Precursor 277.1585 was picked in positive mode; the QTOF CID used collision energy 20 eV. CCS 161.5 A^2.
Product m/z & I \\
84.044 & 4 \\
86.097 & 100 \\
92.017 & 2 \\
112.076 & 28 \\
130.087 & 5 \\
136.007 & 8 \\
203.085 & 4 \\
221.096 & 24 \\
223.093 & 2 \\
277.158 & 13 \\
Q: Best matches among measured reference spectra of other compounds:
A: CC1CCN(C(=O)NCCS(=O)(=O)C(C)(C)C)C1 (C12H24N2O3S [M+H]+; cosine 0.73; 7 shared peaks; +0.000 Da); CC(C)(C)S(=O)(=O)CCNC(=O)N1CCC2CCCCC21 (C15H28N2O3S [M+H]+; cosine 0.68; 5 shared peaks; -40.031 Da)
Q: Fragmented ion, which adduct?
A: [M+H]+
Q: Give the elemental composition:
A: C12H24N2O3S
Q: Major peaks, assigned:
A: 221.096 C8H17N2O3S+; 112.076 C6H10NO+; 86.097 C5H12N+
Q: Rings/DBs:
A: 2
Q: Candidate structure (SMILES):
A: C(CNC(=O)N(CC)C1CC1)S(=O)(=O)C(C)(C)C
